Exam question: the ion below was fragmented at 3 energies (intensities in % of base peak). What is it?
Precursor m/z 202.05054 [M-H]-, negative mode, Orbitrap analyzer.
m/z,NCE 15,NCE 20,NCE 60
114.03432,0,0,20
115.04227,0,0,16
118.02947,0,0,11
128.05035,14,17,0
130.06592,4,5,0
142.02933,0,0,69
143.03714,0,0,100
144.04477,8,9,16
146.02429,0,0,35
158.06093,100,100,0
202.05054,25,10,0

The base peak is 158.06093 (C10H8NO-) when the collision energy is low and 143.03714 (C9H5NO-) when it is high.
Question: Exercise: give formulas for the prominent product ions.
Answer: 158.06093 C10H8NO-; 144.04477 C9H6NO-; 143.03714 C9H5NO-; 142.02933 C9H4NO-; 128.05035 C9H6N-; 115.04227 C8H5N-; 114.03432 C8H4N-
Question: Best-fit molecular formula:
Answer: C11H9NO3
Question: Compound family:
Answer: Quinolines and derivatives / Quinoline carboxylic acids
Question: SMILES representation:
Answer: COc1ccc2nccc(C(=O)O)c2c1
Question: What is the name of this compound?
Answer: Quininic acid
